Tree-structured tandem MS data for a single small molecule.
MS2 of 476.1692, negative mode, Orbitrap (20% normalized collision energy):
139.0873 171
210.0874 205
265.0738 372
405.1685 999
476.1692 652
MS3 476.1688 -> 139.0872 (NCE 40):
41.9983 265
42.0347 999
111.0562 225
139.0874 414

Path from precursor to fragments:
C22H27ClN5O5- -(C15H16ClN3O4)-> C7H11N2O-
Q: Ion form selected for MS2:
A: [M-H]-
Q: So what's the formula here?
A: C22H28ClN5O5
Q: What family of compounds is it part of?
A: Organic acids and derivatives > Peptidomimetics > Hybrid peptides
Q: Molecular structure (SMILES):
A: CC(C)(C)C(NC(=O)c1ccc(N)c(Cl)c1)C(=O)N1CCCC1C(=O)NC(C#N)CC(=O)O
